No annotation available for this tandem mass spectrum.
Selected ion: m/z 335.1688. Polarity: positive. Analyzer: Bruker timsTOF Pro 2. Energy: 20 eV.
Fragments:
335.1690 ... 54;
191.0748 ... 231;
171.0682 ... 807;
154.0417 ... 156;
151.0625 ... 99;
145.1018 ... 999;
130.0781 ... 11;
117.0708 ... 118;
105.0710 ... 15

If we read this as [M+H]+, the neutral should be 335.1688 - 1.0073 = 334.1615 Da.
formula_candidates=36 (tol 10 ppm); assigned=C17H20F2N4O; error=+3.0 ppm; rdbe=9
My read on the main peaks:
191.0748 C6H9F2N4O+, loss of C11H12
171.0682 C6H8FN4O+, loss of C11H13F
154.0417 C6H5FN3O+, loss of C11H16FN
151.0625 C6H7N4O+, loss of C11H14F2
Matched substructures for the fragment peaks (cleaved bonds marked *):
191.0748 *NC(=O)Nc1cnn(C)c1C(F)F
Compound: Cc1cccc(C2(NC(=O)Nc3cnn(C)c3C(F)F)CCC2)c1; Formula: C17H20F2N4O
